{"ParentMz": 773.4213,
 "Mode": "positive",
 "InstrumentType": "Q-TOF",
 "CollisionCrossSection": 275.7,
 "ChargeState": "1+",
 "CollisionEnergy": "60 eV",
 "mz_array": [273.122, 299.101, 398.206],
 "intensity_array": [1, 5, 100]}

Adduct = [2M+Na]+
Formula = C20H29N3O4
Smiles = O=C(CCNC(=O)NC1CCCCC1)NCCc1ccc2c(c1)OCCO2
